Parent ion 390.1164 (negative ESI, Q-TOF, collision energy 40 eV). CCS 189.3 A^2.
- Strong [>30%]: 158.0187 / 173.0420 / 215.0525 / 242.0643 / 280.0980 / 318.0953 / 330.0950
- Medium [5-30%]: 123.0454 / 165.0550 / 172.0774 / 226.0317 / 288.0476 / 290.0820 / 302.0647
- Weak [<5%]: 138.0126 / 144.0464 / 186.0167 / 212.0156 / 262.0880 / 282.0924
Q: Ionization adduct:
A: [M-H]-
Q: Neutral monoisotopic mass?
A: 391.1231
Q: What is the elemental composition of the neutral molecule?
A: C20H19F2NO5
Q: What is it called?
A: (5S)-1-[4-(difluoromethoxy)-3-methoxybenzoyl]-5-phenylpyrrolidine-2-carboxylic acid
Q: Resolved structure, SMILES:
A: COc1cc(C(=O)N2C(C(=O)O)CCC2c2ccccc2)ccc1OC(F)F
